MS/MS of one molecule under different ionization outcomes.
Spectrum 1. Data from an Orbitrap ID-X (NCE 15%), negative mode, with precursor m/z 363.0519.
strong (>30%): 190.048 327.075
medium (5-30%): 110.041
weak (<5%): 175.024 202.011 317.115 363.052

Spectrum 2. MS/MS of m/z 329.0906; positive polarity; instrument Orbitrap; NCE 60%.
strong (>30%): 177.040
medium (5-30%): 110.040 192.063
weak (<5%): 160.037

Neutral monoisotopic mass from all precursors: 328.0825 from 363.0519 as [M+Cl]-; 328.0833 from 329.0906 as [M+H]+.
1. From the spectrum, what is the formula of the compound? C15H12F4N2O2
2. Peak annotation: from the [M+H]+ precursor, 192.063 C8H9F3NO+, 177.040 C7H6F3NO+, 160.037 C7H5F3N+, 110.040 C6H5FN+
3. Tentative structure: c1ccc(F)c(NC(=O)Nc2cc(C(F)(F)F)ccc2OC)c1
